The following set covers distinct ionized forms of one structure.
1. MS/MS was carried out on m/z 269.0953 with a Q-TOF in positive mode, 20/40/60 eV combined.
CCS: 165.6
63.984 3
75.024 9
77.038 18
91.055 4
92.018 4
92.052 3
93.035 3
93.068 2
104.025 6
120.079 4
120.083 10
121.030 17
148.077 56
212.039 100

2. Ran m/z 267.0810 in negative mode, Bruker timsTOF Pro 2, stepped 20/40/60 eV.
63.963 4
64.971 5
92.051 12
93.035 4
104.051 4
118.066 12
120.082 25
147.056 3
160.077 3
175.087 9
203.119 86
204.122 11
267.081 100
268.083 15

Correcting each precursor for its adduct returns 268.0880 from 269.0953 as [M+H]+; 268.0883 from 267.0810 as [M-H]-.
State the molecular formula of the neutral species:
C12H16N2O3S
Major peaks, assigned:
from the [M+H]+ precursor, 212.039 C9H10NO3S+; 148.077 C9H10NO+; 104.025 C7H4O+; 77.038 C6H5+; 75.024 C6H3+
What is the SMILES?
c1cc(S(=O)(=O)NCC)ccc1C(=O)NC1CC1
